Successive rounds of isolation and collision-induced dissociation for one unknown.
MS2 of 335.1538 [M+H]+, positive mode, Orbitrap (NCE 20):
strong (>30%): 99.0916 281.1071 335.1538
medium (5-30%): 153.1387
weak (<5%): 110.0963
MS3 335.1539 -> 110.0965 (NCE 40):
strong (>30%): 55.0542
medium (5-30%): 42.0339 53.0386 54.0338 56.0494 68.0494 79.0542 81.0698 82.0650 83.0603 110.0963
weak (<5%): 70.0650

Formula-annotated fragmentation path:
C16H23N4O2S+ -(C9H11N3O2S)-> C7H12N+
formula: C16H22N4O2S
smiles: O=S1(=O)N=C(CN2CCN(CC3CC3)CC2)Nc2ccccc21
